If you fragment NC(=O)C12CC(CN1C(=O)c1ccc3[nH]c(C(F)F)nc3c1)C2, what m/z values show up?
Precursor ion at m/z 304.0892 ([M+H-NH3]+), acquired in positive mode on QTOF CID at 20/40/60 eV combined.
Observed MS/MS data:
mz,intensity,formula
116.0375,4,
117.0450,15,C7H5N2+
140.0309,4,
147.0360,5,
167.0422,29,C8H5F2N2+
175.0312,7,
195.0378,100,C9H5F2N2O+
208.0813,8,
276.0948,10,C14H12F2N3O+
304.0899,59,C15H12F2N3O2+
Ion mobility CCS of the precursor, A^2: 167.3
